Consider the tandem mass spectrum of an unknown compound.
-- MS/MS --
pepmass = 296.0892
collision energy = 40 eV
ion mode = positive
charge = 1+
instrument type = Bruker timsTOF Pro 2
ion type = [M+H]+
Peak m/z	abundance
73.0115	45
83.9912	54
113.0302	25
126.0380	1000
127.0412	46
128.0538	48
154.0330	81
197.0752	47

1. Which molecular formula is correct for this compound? C13H17N3OS2
2. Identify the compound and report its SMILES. Cc1csc(C(C)NC(=O)c2cnc(C(C)C)s2)n1
